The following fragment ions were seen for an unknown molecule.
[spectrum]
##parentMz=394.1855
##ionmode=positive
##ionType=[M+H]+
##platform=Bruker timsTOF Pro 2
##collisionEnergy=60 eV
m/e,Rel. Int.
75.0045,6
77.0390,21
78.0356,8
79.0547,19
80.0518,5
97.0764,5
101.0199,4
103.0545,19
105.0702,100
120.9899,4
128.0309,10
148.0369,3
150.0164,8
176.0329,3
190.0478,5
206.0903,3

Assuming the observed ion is [M+H]+, M is 394.1855 - 1.0073 = 393.1782 Da.
80 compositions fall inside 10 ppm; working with C19H22F3N5O (+1.5 ppm; RDBE 10).
Diagnostic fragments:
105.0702 C8H9+, loss of C11H14F3N5O
103.0545 C8H7+, loss of C11H16F3N5O
97.0764 C5H9N2+, loss of C14H14F3N3O
79.0547 C6H7+, loss of C13H16F3N5O
77.0390 C6H5+, loss of C13H18F3N5O; phenyl
Structural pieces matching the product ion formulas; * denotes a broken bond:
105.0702 *CCc1ccccc1
103.0545 *CCc1ccccc1
97.0764 *CN1CCN(*)CC1
79.0547 *c1ccccc1
All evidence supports C19H22F3N5O with the connectivity O=C(c1nnn(C2CC2)c1C(F)(F)F)N1CCN(CCc2ccccc2)CC1.
